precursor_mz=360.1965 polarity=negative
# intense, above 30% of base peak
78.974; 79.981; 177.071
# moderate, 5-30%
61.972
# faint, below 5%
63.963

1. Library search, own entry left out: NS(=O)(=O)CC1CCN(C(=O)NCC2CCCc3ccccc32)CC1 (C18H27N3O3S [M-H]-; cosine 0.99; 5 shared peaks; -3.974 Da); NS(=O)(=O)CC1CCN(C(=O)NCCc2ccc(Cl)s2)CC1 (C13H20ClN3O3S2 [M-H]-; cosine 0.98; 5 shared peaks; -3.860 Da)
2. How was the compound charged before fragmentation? [M-H]-
3. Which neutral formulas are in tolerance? C16H31N3O4S (+0.7 ppm), C17H24FN7O (+3.2 ppm), C19H30F3NS (-3.7 ppm), C18H29F2NO4 (-7.4 ppm), C10H29FN7O4P (+9.7 ppm); 35 CHNOPSFCl formulas within 10 ppm
4. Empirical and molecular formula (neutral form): C16H31N3O4S
5. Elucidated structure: NS(=O)(=O)CC1CCN(C(=O)NCCOC2CCCCCC2)CC1
6. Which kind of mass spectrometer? Bruker timsTOF Pro 2
7. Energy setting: 60 eV
8. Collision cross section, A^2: 187.8
